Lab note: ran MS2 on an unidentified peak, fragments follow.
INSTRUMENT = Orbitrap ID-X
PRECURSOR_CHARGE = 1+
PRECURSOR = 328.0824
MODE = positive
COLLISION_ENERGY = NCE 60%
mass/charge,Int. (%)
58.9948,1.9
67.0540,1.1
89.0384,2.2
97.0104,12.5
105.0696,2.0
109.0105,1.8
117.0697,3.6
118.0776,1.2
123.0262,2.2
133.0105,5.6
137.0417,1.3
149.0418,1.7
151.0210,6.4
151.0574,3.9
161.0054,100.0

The [M+H]+ assignment implies a neutral mass of 328.0824 - 1.0073 = 327.0751 Da.
formula_candidates=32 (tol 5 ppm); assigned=C18H17NOS2; error=-0.1 ppm; rdbe=11
So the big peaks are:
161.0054 C9H5OS+, loss of C9H13NS
151.0574 C9H11S+, loss of C9H7NOS
151.0210 C8H7OS+, loss of C10H11NS
133.0105 C8H5S+, loss of C10H13NOS
97.0104 C5H5S+, loss of C13H13NOS
Cleavage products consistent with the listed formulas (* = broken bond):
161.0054 *C(=O)c1cc2ccccc2s1
151.0574 *CCC(CC*)c1ccsc1
133.0105 *c1cc2ccccc2s1
97.0104 *C(*)c1ccsc1
Answer: C18H17NOS2, C1CC(c2ccsc2)CCN1C(=O)c1cc2ccccc2s1
